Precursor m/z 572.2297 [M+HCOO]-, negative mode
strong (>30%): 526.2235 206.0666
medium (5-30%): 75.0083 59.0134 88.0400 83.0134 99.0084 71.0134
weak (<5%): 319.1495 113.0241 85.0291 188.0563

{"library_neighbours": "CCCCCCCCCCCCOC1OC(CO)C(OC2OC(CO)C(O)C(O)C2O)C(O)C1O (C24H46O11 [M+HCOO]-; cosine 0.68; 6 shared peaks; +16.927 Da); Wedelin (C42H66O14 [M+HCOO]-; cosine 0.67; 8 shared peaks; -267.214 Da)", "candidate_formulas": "C18H38F4N5O4PS (-0.6 ppm), C24H43ClFNO4S2 (+1.7 ppm), C20H37N3O13 (-2.2 ppm), C26H34FN7S2 (+2.6 ppm), C25H35F6NO2S (+4.2 ppm); 149 CHNOPSFCl formulas within 5 ppm", "formula": "C20H37N3O13", "precursor_ion": "C21H38N3O15-", "neutral_losses": "CH2O2 (formic acid from the adduct) to 526.2235", "rdbe": "4", "class": "Carbohydrates and carbohydrate conjugates", "smiles": "CNC1CC(N)C(O)C(OC2OC(CO)C(O)C3OC4(OC(C(N)CO)C(O)C(O)C4O)OC23)C1O", "name": "hygromycin b", "instrument": "Orbitrap ID-X", "collision_energy": "NCE 15/20/60 merged"}
